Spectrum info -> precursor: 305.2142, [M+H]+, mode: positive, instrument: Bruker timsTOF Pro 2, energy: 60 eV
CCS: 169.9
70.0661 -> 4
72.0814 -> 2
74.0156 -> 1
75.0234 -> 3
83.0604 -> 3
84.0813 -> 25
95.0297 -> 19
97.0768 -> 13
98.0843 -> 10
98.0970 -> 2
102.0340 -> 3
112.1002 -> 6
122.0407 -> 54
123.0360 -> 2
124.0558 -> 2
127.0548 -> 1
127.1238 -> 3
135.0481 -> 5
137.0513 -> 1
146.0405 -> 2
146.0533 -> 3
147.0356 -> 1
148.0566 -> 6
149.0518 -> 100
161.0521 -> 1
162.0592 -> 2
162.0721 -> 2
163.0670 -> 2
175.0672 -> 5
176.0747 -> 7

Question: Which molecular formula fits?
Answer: C17H25FN4
Question: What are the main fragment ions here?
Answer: 149.0518 C8H6FN2+, 122.0407 C7H5FN+, 97.0768 C5H9N2+, 95.0297 C6H4F+, 84.0813 C5H10N+
Question: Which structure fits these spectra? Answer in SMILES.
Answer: CCN1CCN(CC(C)CNc2ccc(F)cc2C#N)CC1
